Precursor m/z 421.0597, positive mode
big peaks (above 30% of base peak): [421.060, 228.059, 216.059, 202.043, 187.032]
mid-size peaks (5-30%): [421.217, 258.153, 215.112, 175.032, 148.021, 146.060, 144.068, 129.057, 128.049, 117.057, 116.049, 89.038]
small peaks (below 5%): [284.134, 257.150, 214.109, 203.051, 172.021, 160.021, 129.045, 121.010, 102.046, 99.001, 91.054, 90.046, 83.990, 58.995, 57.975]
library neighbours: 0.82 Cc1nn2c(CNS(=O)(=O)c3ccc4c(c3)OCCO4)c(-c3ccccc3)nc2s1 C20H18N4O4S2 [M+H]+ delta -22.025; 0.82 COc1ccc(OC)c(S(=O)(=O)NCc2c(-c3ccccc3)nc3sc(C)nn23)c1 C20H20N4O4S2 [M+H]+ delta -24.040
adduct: [M+H]+
formula: C18H14F2N4O2S2
fragments: 228.059 C12H10N3S+, 216.059 C11H10N3S+, 202.043 C10H8N3S+
smiles: Cc1nn2c(CNS(=O)(=O)c3cc(F)cc(F)c3)c(-c3ccccc3)nc2s1
name: 3,5-DIFLUORO-N-({2-METHYL-6-PHENYLIMIDAZO[2,1-B][1,3,4]THIADIAZOL-5-YL}METHYL)BENZENE-1-SULFONAMIDE
instrument: Orbitrap ID-X, MSn scans merged into one pseudo-MS2
collision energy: stepped or merged NCE 20/40/45/60
